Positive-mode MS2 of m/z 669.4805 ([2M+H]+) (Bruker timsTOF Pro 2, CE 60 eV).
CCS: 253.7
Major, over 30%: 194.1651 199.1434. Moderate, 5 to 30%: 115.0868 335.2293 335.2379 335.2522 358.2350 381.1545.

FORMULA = C18H30N4O2
RDBE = 6
SMILES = CN(Cc1cc(C(C)(C)C)[nH]n1)C1CCN(C2CCOCC2)C1=O
